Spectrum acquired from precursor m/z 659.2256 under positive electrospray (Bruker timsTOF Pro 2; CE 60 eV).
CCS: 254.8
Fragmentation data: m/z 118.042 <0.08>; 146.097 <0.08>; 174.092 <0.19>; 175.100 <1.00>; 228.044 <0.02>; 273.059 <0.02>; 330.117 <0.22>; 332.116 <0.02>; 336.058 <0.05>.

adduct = [2M+H]+
formula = C18H19NO3S
smiles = Cc1ccc(S(=O)(=O)Cc2ccc(C(=O)N3CCC3)cc2)cc1
